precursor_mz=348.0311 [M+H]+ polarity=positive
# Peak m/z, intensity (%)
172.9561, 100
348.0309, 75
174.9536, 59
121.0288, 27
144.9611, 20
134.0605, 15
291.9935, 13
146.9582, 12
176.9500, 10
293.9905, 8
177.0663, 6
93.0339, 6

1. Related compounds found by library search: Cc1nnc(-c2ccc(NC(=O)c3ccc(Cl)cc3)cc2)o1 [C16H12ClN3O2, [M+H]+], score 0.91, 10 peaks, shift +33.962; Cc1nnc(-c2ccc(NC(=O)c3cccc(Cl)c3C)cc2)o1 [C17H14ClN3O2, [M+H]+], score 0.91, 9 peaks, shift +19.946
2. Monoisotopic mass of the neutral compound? 347.0228
3. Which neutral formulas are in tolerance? C12H3F6N5O (-1.0 ppm), C16H11Cl2N3O2 (+2.9 ppm), C10H13Cl2F2N3O4 (-3.7 ppm), C14H9N3O6S (+7.5 ppm); 118 CHNOPSFCl formulas within 10 ppm
4. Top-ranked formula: C16H11Cl2N3O2
5. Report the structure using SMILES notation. Cc1nnc(-c2ccc(NC(=O)c3ccc(Cl)cc3Cl)cc2)o1
6. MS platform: Bruker timsTOF Pro 2
7. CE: 20/40/60 eV combined
8. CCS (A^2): 183.1
